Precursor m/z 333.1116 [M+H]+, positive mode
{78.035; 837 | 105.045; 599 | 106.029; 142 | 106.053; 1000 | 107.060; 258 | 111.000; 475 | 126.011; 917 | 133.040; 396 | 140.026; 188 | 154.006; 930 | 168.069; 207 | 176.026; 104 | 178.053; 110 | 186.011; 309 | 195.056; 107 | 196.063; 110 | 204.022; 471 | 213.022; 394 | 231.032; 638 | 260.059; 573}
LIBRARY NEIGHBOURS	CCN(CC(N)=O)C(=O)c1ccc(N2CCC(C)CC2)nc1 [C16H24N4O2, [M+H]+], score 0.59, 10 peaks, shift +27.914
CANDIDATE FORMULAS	C16H17ClN4O2 (+1.0 ppm), C9H22ClFN6S2 (+7.0 ppm), C15H22FO3PS (+9.6 ppm); 82 CHNOPSFCl formulas within 10 ppm
FORMULA	C16H17ClN4O2
GROUPS	amide, benzene ring, pyridine, aryl chloride
SMILES	CCNC(=O)CNc1ccc(C(=O)Nc2cccc(Cl)c2)cn1
INSTRUMENT	Bruker timsTOF Pro 2
COLLISION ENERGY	60 eV
CCS	187.1
